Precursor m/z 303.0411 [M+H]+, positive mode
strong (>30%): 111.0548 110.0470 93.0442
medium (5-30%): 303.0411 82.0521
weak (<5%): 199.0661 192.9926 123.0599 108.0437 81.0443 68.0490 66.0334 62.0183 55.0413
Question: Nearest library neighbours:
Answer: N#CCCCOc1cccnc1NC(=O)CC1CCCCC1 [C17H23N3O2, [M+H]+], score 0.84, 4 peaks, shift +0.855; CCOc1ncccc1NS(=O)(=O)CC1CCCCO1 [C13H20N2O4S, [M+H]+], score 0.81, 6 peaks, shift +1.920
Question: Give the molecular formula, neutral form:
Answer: C12H9F3N2O2S
Question: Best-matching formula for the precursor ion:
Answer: C12H10F3N2O2S+
Question: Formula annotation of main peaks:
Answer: 93.0442 C5H5N2+
Question: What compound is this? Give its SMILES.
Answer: Nc1cccnc1S(=O)(=O)c1cccc(C(F)(F)F)c1
Question: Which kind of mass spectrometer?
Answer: Orbitrap ID-X
Question: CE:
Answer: NCE 45
